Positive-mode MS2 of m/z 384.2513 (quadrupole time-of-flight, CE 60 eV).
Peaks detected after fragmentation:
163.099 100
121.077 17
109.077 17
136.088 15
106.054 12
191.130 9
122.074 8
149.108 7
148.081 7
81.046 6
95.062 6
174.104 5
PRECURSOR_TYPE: [M+H]+
Exact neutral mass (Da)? 383.2434
Precursor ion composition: C20H30N7O+
Major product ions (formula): 163.099 C8H11N4+, 136.088 C7H10N3+, 121.077 C7H9N2+, 109.077 C6H9N2+, 106.054 C6H6N2+
Fragment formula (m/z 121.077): C7H9N2+
Elemental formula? C20H29N7O
Sum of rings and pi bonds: 10
Assigned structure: Cc1nc(C(=O)N2CCC(c3ccn(C)n3)CC2)nc(N2CCC(N)C2)c1C
